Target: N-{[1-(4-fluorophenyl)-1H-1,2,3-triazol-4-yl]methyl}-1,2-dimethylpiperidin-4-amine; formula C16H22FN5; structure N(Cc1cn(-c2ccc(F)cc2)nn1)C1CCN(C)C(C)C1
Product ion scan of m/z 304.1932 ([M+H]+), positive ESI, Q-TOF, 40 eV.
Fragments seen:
mz <- c(191.0983, 174.0708, 165.0824, 150.0718, 148.0560, 135.0481, 130.0650, 124.0555, 122.0402, 112.1123, 110.0965, 98.0967, 84.0810, 80.0494, 70.0653, 69.0702)
int <- c(0.07, 0.11, 0.04, 0.22, 0.14, 0.09, 0.04, 0.04, 0.09, 0.44, 0.10, 1.00, 0.23, 0.11, 0.11, 0.05)
ann <- c(NA, NA, NA, NA, NA, NA, NA, NA, NA, "C7H14N+", "C7H12N+", "C6H12N+", "C5H10N+", "C5H6N+", "C4H8N+", "C5H9+")
Collision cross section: 174.3
